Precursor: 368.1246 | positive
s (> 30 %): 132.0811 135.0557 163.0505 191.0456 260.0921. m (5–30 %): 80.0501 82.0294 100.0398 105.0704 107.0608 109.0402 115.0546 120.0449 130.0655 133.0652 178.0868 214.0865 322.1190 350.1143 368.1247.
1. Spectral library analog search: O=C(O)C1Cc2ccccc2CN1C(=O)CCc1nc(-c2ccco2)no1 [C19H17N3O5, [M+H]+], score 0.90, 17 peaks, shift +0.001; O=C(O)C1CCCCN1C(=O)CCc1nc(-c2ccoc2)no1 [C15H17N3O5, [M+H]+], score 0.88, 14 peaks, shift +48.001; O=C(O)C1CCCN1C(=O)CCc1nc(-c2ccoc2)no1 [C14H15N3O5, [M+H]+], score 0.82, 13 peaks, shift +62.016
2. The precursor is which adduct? [M+H]+
3. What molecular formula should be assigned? C19H17N3O5
4. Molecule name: 2-{3-[3-(furan-3-yl)-1,2,4-oxadiazol-5-yl]propanoyl}-1,2,3,4-tetrahydroisoquinoline-3-carboxylic acid
5. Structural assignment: O=C(O)C1Cc2ccccc2CN1C(=O)CCc1nc(-c2ccoc2)no1
6. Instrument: Bruker timsTOF Pro 2
7. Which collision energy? stepped 20/40/60 eV
8. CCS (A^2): 185.0
